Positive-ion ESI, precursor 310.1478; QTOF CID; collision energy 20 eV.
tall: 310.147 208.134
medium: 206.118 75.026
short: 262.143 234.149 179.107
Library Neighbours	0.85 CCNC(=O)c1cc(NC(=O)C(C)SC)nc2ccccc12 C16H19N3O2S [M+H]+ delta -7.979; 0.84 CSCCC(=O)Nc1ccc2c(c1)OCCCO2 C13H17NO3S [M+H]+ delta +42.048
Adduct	[M+H]+
Candidate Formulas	C16H23NO3S (+2.1 ppm), C9H20FN7O2S (+7.1 ppm), C16H20FNO4 (+9.3 ppm), C13H25Cl2N3O (+9.9 ppm); 25 CHNOPSFCl formulas within 10 ppm
Formula	C16H23NO3S
Fragments	208.134 C12H18NO2+, 206.118 C12H16NO2+, 75.026 C3H7S+
Smiles	COc1cc2c(cc1OC)CCN(C(=O)C(C)SC)CC2
